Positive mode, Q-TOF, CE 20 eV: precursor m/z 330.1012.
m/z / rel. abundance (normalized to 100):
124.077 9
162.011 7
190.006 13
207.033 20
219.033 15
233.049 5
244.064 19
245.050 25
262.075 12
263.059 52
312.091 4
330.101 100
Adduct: [M+H]+
Formula: C17H16ClN3O2
Name: N-[1-(7-chloroquinoline-2-carbonyl)azetidin-3-yl]cyclopropanecarboxamide
Smiles: O=C(NC1CN(C(=O)c2ccc3ccc(Cl)cc3n2)C1)C1CC1
